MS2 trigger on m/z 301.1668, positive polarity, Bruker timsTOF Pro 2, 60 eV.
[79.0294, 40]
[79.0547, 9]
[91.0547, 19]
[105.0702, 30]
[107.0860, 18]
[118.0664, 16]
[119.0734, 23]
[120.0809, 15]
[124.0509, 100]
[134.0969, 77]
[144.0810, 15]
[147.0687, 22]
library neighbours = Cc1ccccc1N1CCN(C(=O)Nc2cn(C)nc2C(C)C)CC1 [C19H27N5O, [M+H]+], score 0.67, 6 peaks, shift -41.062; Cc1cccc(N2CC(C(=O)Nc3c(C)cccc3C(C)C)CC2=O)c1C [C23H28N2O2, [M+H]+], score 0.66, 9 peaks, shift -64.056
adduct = [M+H]+
candidate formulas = C11H23F3N4S (-0.1 ppm), C9H20N10S (+0.7 ppm), C16H20N4O2 (+3.0 ppm), C15H25ClN2O2 (-3.1 ppm), C8H24N6O4S (+5.2 ppm); 25 CHNOPSFCl formulas within 10 ppm
formula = C16H20N4O2
fragments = 147.0687 C7H7N4+; 134.0969 C9H12N+; 124.0509 C5H6N3O+; 119.0734 C8H9N+; 107.0860 C8H11+; 105.0702 C8H9+; 91.0547 C7H7+; 79.0294 C4H3N2+
groups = amide, benzene ring, pyrimidine
smiles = CCOc1cc(NCC(=O)Nc2c(C)cccc2C)ncn1
name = N-(2,6-dimethylphenyl)-2-[(6-ethoxypyrimidin-4-yl)amino]acetamide
